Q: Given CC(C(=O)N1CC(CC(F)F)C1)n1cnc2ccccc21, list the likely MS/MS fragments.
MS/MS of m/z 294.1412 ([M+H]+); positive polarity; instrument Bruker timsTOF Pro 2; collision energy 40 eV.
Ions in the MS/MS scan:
HIGH (above 30% of base peak) | 148.094 [C7H12F2N+]
MID (5-30%) | 77.021 [C3H3F2+], 85.046 [C5H6F+], 119.061, 145.077
LOW (below 5%) | 105.051 [C5H7F2+], 176.089 [C8H12F2NO+], 202.098 [C11H12N3O+]
CCS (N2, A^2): 169.3
